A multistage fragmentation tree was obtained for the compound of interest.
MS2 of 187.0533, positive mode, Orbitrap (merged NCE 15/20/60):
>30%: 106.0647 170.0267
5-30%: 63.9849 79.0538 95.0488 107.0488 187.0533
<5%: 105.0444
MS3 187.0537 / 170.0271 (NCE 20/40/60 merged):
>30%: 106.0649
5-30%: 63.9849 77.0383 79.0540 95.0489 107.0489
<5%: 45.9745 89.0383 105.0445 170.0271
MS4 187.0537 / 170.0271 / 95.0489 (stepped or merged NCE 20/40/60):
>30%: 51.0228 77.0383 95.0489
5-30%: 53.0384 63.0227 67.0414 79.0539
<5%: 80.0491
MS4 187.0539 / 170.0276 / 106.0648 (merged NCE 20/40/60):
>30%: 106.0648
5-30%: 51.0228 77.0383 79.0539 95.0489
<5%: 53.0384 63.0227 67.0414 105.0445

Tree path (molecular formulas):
C7H11N2O2S+, minus H3N gives C7H8NO2S+, minus O2S gives C7H8N+
- What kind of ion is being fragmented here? [M+H]+
- Based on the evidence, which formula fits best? C7H10N2O2S
- Class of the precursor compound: Benzene and substituted derivatives / Benzenesulfonamides
- Structure, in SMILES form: NCc1ccc(S(N)(=O)=O)cc1
- Identify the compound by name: mafenide
